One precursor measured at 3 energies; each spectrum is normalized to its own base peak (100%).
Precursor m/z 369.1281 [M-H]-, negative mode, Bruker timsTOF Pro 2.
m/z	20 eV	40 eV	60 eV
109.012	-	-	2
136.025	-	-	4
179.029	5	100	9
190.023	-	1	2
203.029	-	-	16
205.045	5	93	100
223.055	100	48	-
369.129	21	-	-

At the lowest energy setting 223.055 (C10H11N2O2S-) is the base peak; at the highest, 205.045 (C10H9N2OS-) is.
{"fragments": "223.055 C10H11N2O2S-, 205.045 C10H9N2OS-, 203.029 C10H7N2OS-, 179.029 C8H7N2OS-", "formula": "C20H22N2O3S", "smiles": "CCC(C(=O)OC(C)c1nc2sc(C)c(C)c2c(=O)[nH]1)c1ccccc1", "name": "1-{5,6-dimethyl-4-oxo-3H,4H-thieno[2,3-d]pyrimidin-2-yl}ethyl 2-phenylbutanoate"}
